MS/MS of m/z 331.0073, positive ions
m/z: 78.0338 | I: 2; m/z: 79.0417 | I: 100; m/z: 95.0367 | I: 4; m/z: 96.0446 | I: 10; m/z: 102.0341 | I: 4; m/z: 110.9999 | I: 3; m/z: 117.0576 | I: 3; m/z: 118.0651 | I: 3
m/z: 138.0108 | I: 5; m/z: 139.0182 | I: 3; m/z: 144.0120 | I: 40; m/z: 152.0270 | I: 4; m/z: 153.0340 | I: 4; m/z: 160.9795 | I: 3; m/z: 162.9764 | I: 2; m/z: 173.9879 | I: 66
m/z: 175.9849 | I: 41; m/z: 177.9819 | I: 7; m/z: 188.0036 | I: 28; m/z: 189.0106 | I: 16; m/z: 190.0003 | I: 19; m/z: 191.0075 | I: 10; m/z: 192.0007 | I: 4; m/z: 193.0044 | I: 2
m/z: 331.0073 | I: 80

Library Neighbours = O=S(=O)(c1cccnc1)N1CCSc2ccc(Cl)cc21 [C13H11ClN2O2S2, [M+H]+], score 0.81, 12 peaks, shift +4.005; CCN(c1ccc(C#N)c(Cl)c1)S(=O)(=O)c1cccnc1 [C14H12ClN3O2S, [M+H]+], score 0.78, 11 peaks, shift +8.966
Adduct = [M+H]+
Candidate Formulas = C13H12Cl2N2O2S (+1.1 ppm), C11H10N2O6S2 (+6.0 ppm), C14H10ClF2O3P (-7.2 ppm), C10H7ClF4N2O4 (-9.2 ppm); 114 CHNOPSFCl formulas within 10 ppm
Formula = C13H12Cl2N2O2S
Smiles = CCN(c1cccc(Cl)c1Cl)S(=O)(=O)c1cccnc1
Instrument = Bruker timsTOF Pro 2
Collision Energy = 20/40/60 eV combined
Ccs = 168.0
